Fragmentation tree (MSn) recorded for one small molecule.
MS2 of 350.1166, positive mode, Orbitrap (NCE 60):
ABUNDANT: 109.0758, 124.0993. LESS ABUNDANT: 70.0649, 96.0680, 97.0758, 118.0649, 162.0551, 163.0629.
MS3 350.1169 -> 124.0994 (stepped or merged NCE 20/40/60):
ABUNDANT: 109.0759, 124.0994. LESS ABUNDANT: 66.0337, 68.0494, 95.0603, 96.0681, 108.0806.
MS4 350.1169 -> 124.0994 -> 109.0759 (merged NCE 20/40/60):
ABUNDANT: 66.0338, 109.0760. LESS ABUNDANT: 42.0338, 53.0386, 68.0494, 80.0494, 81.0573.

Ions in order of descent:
C16H20N3O4S+ -(C9H8NO4S)-> C7H12N2+ -(CH3)-> C6H9N2+
{"adduct": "[M+H]+", "formula": "C16H19N3O4S", "smiles": "CCn1nc(C)c(S(=O)(=O)N2CCc3cc(C(=O)O)ccc32)c1C"}
